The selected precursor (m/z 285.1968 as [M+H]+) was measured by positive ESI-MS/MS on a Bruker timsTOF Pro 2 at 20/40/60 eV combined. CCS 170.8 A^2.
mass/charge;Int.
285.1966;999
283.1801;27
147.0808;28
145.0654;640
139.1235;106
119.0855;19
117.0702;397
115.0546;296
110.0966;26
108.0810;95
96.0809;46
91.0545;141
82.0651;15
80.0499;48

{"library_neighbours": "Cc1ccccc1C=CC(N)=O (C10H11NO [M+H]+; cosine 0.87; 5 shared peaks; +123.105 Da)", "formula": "C18H24N2O", "fragments": "145.0654 C10H9O+, 139.1235 C8H15N2+, 117.0702 C9H9+, 115.0546 C9H7+, 91.0545 C7H7+", "groups": "amide; secondary amine; benzene ring; piperidine; pyrrolidine", "smiles": "O=C(c1cccc2c1CCC2)N1CCCC2(CCNC2)C1"}
